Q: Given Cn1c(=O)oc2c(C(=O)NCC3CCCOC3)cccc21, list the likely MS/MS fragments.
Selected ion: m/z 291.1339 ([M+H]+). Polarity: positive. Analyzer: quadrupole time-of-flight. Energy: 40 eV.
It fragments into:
{pk 120.0448 143 / pk 148.0401 65 / pk 176.0354 999}
Ion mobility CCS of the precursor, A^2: 166.4
